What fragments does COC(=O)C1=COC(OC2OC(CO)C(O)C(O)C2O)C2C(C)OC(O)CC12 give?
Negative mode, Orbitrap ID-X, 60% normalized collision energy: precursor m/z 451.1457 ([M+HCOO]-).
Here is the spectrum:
-----
{44.9978, 100%} CHO2-
{59.0135, 29%} C2H3O2-
{67.0186, 2%} C4H3O-
{68.9979, 25%} C3HO2-
{69.0342, 8%} C4H5O-
{71.0135, 11%} C3H3O2-
{89.0241, 8%} C3H5O3-
{95.0137, 21%} C5H3O2-
{97.0293, 5%} C5H5O2-
{101.0242, 70%} C4H5O3-
{113.0244, 3%} C5H5O3-
{123.0450, 18%} C7H7O2-
{127.0399, 6%} C6H7O3-
{141.0557, 18%} C7H9O3-
{155.0350, 66%} C7H7O4-
{246.0881, 2%}
-----
